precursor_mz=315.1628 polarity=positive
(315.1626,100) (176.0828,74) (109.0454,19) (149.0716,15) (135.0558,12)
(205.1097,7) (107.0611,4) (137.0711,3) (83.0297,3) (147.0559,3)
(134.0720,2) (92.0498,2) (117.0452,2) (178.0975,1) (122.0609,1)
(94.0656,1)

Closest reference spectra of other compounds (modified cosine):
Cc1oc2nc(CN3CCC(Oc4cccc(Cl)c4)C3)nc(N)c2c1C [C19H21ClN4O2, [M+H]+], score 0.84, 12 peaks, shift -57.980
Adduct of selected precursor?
[M+H]+
Deduce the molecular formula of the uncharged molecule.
C17H19FN4O
Class-specific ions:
109.0454 = fluorobenzyl
Best-matching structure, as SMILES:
C(c1cccc(F)c1)N(C)Cc1nc(N)c2c(C)c(C)oc2n1
Which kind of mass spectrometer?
Bruker timsTOF Pro 2
CE:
stepped 20/40/60 eV
CCS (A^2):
175.5
